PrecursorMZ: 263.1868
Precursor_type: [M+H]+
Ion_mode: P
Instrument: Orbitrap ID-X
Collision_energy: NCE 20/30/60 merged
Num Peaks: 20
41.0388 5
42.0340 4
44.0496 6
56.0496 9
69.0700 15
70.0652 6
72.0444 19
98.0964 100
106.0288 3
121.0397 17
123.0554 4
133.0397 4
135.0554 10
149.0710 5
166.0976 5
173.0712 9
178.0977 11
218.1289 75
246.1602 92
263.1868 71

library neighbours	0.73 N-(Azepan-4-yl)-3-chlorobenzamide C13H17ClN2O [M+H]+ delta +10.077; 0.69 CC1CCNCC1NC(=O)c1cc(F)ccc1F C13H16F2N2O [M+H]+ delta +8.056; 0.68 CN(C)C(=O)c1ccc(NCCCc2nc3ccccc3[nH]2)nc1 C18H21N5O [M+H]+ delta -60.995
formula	C14H22N4O
neutral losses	H3N (ammonia) to 246.1602, C2H7N (dimethylamine or ethylamine) to 218.1289
groups	amide, primary amine, pyridine, pyrrolidine
smiles	CN(C)C(=O)c1ccc(N2CCC(CCN)C2)nc1
